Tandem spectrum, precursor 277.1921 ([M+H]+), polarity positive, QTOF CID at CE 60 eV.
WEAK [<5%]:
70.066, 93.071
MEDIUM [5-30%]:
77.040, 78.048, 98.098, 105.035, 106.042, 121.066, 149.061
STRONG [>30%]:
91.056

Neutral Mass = 276.1838
Fragments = 106.042 C7H6O+, 91.056 C7H7+, 77.040 C6H5+
Formula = C16H24N2O2
Groups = amide; methoxy; tertiary amine; benzene ring; piperidine
Smiles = C1CN(C)CCC1N(C)C(=O)c1ccc(C)c(OC)c1
